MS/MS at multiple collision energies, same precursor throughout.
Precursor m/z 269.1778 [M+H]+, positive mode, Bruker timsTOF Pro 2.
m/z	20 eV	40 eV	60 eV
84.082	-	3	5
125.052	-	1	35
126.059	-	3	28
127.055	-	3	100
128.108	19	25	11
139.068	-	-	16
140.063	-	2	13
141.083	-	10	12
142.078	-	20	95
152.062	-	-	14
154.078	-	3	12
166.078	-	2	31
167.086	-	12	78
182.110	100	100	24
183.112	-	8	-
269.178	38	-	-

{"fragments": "182.110 C9H13FN3+; 166.078 C8H9FN3+; 154.078 C7H9FN3+; 152.062 C7H7FN3+; 142.078 C6H9FN3+; 140.063 C6H7FN3+; 139.068 C7H8FN2+; 128.108 C7H14NO+", "formula": "C13H21FN4O", "name": "6-ethyl-5-fluoro-N-[1-(morpholin-4-yl)propan-2-yl]pyrimidin-4-amine", "smiles": "CCc1ncnc(NC(C)CN2CCOCC2)c1F"}
